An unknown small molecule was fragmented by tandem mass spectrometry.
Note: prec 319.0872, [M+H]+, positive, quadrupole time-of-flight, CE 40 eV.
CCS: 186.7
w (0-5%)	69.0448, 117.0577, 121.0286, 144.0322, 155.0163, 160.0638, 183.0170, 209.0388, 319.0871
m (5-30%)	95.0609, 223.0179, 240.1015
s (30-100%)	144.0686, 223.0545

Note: [M+H]+ assumed; M = 319.0872 - 1.0073 = 318.0799 Da.
Got 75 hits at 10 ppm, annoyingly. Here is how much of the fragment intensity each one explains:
C11H15FN4O4S +0.4 ppm, 100%
C12H19N2O4PS -1.2 ppm, 99%
C10H13F2N6O2P -2.0 ppm, 100%
C14H14N4O3S +4.0 ppm, 100%
Candidate C14H14N4O3S preferred (+4.0 ppm, RDBE 10); candidates such as C11H15FN4O4S achieve the same coverage only with more heteroatom kinds.
Fragment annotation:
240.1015 C13H12N4O+, loss of CH3O2S
223.0545 C10H11N2O2S+, loss of C4H4N2O
223.0179 C9H7N2O3S+, loss of C5H8N2
144.0686 C9H8N2+, loss of C5H7N2O3S
95.0609 C5H7N2+, loss of C9H8N2O3S
69.0448 C3H5N2+, loss of C11H10N2O3S
The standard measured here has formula C14H14N4O3S and structure CC(c1nc(-c2ccc(S(C)(=O)=O)cc2)no1)n1ccnc1.
Isomeric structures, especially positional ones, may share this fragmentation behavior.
